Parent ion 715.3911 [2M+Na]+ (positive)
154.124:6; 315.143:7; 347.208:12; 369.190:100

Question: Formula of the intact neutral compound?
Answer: C18H26N4O3
Question: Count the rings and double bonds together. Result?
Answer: 8
Question: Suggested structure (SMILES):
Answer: CN(C)C(=O)C1CCCC(NC(=O)c2cnc(OCC3CC3)cn2)C1
Question: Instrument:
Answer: Bruker timsTOF Pro 2
Question: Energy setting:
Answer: stepped 20/40/60 eV
Question: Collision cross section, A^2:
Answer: 284.1
